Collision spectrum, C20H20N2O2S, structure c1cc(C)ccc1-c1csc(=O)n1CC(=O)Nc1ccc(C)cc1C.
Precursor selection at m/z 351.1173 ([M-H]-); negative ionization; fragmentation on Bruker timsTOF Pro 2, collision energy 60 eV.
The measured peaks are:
116.051 0.051 <C8H6N->
130.066 0.022 <C9H8N->
130.068 0.032
142.068 0.059 <C10H8N->
144.082 0.190 <C10H10N->
146.019 0.138
147.028 1.000
161.027 0.022
161.030 0.047 <C9H7NS->
174.037 0.082 <C10H8NS->
174.043 0.020
174.047 0.052
176.053 0.084 <C10H10NS->
190.034 0.115 <C10H8NOS->
